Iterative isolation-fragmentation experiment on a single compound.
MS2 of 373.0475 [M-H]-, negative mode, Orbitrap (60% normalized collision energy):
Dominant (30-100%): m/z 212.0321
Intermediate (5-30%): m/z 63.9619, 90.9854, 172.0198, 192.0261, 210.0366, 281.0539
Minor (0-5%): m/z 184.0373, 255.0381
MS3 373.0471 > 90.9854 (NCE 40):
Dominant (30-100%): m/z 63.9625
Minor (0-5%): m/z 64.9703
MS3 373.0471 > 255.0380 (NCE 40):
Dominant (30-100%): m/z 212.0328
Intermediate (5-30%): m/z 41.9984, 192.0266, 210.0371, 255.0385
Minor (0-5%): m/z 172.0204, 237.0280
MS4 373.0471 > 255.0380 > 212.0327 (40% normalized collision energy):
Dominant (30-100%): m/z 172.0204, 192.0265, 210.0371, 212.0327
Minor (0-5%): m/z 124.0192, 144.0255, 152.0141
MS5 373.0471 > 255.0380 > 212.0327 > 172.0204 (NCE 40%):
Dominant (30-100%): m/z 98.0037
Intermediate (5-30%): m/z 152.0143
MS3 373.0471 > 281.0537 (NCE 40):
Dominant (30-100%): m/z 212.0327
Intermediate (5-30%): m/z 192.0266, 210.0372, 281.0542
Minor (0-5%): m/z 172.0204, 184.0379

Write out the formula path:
C15H12F3N2O4S- -(C13H9F3N2O2)-> C2H3O2S-
C15H12F3N2O4S- -(C2H4O2S)-> C13H8F3N2O2-
{"formula": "C15H13F3N2O4S", "smiles": "O=C(c1cc2cccc(C(F)(F)F)c2[nH]c1=O)N1CCS(=O)(=O)CC1", "name": "4-[2-oxo-8-(trifluoromethyl)-1,2-dihydroquinoline-3-carbonyl]-1lambda6-thiomorpholine-1,1-dione"}
